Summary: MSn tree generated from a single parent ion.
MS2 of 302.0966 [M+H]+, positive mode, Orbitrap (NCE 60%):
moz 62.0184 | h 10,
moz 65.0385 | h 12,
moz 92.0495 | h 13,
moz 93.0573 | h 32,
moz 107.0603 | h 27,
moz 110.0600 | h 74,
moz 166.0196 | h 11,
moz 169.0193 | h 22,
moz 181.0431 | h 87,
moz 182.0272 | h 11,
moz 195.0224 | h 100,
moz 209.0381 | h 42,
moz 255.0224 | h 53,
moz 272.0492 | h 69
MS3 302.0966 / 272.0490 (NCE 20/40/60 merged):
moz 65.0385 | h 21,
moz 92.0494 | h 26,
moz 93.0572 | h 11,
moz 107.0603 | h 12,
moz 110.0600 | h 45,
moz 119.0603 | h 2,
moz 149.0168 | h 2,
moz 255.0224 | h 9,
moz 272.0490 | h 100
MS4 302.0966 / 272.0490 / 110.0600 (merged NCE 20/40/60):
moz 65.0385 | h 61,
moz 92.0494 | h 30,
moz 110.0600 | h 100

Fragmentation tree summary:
C15H16N3O2S+, minus C2H6 gives C13H10N3O2S+
Give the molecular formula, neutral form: C15H15N3O2S. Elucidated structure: COc1ccc(OC)c2sc(NCc3ccccn3)nc12.
